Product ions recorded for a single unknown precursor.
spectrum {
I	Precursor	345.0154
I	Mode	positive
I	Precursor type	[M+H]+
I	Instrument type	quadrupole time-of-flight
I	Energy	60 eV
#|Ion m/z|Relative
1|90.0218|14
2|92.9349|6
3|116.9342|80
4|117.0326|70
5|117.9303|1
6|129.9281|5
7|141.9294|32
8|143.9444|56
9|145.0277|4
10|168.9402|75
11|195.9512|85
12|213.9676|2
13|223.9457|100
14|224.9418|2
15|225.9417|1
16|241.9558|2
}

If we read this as [M+H]+, the neutral should be 345.0154 - 1.0073 = 344.0081 Da.
Elemental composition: C12H11BrF2N4O, -0.9 ppm, RDBE 8.
MS2 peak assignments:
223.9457 C7H3BrN3O+, loss of C5H9F2N
145.0277 C7H3N3O+, loss of C5H9BrF2N
Rough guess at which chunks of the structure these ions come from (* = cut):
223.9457 *C(=O)c1cc2ncc(Br)cn2n1
145.0277 *C(=O)c1cc2ncc(*)cn2n1
On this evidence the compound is 6-bromo-N-cyclopropyl-N-(2,2-difluoroethyl)pyrazolo[1,5-a]pyrimidine-2-carboxamide (C12H11BrF2N4O), SMILES Brc1cnc2cc(C(=O)N(CC(F)F)C3CC3)nn2c1.
